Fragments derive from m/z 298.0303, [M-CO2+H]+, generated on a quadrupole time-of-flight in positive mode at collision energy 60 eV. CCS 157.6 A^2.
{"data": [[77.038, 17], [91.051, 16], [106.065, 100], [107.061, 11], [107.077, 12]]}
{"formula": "C14H12ClNO5S", "groups": "carboxylic acid; phenol; aniline nitrogen; sulfonamide; benzene ring; aryl chloride", "smiles": "Cc1cc(NS(=O)(=O)c2cccc(Cl)c2O)ccc1C(=O)O"}
